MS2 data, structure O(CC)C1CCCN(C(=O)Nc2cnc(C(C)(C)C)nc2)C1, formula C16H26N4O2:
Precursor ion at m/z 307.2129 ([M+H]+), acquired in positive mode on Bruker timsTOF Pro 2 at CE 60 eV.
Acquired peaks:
minor [≤ 5 %]:
108.0682	151.0867
intermediate [5–30 %]:
84.0818	95.0246	134.0352	137.0714
dominant [> 30 %]:
122.0354	135.0431	148.0512	162.0668	163.0745	178.0981
CCS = 179.2
